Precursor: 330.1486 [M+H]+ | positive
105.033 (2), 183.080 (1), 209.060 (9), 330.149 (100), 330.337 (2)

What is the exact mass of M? 329.1416. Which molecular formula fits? C22H19NO2. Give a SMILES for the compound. c1cccc(C(=O)c2ccc(C(=O)Nc3ccccc3CC)cc2)c1. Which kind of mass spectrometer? Orbitrap ID-X. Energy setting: NCE 20%.
